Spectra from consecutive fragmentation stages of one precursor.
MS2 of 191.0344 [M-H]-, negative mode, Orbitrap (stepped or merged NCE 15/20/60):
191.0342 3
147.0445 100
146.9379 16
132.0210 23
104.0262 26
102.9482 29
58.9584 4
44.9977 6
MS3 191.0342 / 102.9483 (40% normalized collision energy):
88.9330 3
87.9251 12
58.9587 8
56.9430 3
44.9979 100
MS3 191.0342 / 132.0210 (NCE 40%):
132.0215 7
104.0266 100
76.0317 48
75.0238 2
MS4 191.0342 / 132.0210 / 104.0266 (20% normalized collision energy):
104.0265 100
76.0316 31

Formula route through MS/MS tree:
C10H7O4-, minus C2H3O2 gives C8H4O2-, minus CO gives C7H4O-
Determine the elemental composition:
C10H8O4
Annotation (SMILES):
COc1cccc2cc(C(=O)O)oc12
